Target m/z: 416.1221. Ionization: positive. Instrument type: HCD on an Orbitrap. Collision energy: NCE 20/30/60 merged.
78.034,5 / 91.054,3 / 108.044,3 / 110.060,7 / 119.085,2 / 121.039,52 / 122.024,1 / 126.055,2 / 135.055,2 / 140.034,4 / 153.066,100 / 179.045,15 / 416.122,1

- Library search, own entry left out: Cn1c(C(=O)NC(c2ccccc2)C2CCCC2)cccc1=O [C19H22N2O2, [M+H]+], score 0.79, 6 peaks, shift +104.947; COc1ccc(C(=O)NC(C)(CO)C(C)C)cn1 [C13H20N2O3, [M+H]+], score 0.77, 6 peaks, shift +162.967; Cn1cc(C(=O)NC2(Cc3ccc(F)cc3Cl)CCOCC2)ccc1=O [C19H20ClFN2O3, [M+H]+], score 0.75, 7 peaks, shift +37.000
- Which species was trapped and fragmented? [M+H]+
- neutral_monoisotopic_mass: 415.1144
- Molecular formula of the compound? C21H16F3N3O3
- Which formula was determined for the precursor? C21H17F3N3O3+
- Identify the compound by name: S1P1 Agonist III
- Any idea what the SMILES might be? COc1ccncc1C(=O)NC(=O)Nc1ccc(-c2ccccc2)c(C(F)(F)F)c1
